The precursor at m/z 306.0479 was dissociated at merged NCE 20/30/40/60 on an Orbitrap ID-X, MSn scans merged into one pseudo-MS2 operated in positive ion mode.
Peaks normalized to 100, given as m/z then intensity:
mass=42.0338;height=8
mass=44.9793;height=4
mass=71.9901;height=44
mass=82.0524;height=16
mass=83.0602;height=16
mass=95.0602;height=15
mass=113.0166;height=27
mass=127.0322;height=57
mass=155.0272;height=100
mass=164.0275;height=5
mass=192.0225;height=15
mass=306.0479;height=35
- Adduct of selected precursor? [M+H]+
- Monoisotopic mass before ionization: 305.0405
- Write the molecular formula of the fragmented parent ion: C12H12N5OS2+
- Key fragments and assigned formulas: 155.0272 C6H7N2OS+, 127.0322 C5H7N2S+, 71.9901 C2H2NS+
- Fragment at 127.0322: C5H7N2S+
- Precursor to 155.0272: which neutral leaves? C6H5N3S
- What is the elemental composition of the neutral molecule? C12H11N5OS2
- Note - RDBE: 10
- What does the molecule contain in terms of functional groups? amide; thioether; benzene ring; imidazole
- Molecular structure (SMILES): Cn1ccnc1SCC(=O)Nc1cccc2nsnc12
